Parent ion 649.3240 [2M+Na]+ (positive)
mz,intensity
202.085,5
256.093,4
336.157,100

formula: C19H23NO3
fragments: 336.157 C19H23NNaO3+, 256.093 C13H15NNaO3+, 202.085 C10H13NNaO2+
smiles: C(C)(CNC(=O)C1CC2C=CC1CC2)(C(=O)O)c1ccccc1
instrument: Bruker timsTOF Pro 2
collision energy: 60 eV
ccs: 253.4
